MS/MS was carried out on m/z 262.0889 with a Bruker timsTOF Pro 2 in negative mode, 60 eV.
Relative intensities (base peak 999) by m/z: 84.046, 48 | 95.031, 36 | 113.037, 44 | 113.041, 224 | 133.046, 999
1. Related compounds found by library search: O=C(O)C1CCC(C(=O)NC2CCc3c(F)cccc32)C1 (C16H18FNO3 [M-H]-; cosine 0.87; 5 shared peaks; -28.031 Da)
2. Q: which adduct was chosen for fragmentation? [M-H]-
3. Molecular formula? C14H14FNO3
4. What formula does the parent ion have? C14H13FNO3-
5. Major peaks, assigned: 133.046 C9H6F-; 95.031 C6H4F-; 84.046 C4H6NO-
6. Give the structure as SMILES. O=C(O)C1CC1C(=O)NC1CCc2cc(F)ccc21
